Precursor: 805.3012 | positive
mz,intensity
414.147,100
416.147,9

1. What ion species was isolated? [2M+Na]+
2. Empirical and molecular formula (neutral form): C19H25N3O4S
3. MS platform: Bruker timsTOF Pro 2
4. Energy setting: 40 eV
5. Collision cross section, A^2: 277.5
